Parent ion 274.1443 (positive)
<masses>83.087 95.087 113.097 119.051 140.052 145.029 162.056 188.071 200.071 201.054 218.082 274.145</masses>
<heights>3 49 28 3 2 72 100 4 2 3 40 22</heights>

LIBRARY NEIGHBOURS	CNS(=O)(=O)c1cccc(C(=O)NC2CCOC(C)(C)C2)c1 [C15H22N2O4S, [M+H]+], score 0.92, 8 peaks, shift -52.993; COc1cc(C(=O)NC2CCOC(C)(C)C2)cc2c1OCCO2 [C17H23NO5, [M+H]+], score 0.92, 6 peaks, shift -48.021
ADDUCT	[M+H]+
NEUTRAL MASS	273.1365
FORMULA	C16H19NO3
SMILES	C1C(NC(=O)c2coc3ccccc23)CCOC1(C)C
NAME	N-(2,2-dimethyloxan-4-yl)-1-benzofuran-3-carboxamide
INSTRUMENT	Bruker timsTOF Pro 2
COLLISION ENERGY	20 eV
CCS	162.6
